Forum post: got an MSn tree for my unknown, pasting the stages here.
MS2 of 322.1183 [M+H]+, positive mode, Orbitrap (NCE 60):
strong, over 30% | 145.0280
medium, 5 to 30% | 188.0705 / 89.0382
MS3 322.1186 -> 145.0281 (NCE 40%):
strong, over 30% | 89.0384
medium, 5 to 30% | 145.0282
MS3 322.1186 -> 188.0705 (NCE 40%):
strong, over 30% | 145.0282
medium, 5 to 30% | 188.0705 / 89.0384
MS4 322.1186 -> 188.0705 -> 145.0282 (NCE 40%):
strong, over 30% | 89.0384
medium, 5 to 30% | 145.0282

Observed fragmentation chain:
C18H16N3O3+ -(C9H11N3O)-> C9H5O2+
C18H16N3O3+ -(C7H6N2O)-> C11H10NO2+ -(C2H5N)-> C9H5O2+
{"formula": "C18H15N3O3", "smiles": "O=C(NCCn1cc(-c2ccco2)cn1)c1cc2ccccc2o1"}
